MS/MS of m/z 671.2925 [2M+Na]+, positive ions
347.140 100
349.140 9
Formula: C16H24N2O3S
Instrument: Bruker timsTOF Pro 2
Collision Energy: 40 eV
Ccs: 270.1
